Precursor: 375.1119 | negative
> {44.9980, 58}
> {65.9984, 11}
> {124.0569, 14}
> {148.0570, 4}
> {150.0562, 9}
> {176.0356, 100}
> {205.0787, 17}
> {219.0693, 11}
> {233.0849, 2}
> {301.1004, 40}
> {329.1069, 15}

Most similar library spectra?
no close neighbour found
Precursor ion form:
[M+HCOO]-
Determine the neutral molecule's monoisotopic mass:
330.1128
Which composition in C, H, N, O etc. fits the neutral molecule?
C16H15FN4O3
Fragmentation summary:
329.1069 C16H14FN4O3-; 219.0693 C10H8FN4O-; 124.0569 C7H7FN-
Functional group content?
amide, alcohol, benzene ring, furan, aryl fluoride
SMILES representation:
c1cc(F)c(C)c(NC(=O)c2cn(CC(O)c3ccco3)nn2)c1
Which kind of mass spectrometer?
Orbitrap ID-X
CE:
NCE 20
